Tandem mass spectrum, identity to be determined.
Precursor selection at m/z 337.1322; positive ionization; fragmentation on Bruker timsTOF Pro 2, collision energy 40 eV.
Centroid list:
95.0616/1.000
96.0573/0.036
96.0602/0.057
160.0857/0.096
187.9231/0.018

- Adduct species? [M+H]+
- Peak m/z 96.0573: C4H6N3+
- Precursor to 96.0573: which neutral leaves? C11H15NO3S
- Predicted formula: C15H20N4O3S
- What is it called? 1-(4-methoxybenzenesulfonyl)-N-[(1-methyl-1H-pyrazol-4-yl)methyl]azetidin-3-amine
- Write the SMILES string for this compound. COc1ccc(S(=O)(=O)N2CC(NCc3cnn(C)c3)C2)cc1
